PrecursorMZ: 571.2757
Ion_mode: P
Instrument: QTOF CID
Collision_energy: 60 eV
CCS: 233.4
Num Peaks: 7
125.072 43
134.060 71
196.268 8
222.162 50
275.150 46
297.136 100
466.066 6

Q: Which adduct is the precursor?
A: [2M+Na]+
Q: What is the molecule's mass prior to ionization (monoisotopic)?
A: 274.1430
Q: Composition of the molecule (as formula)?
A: C14H18N4O2
Q: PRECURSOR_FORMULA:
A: C28H36N8NaO4+
Q: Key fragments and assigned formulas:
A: 134.060 C8H8NO+; 125.072 C6H9N2O+
Q: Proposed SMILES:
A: COc1ncccc1NC(=O)Cc1c(C)nn(C)c1C
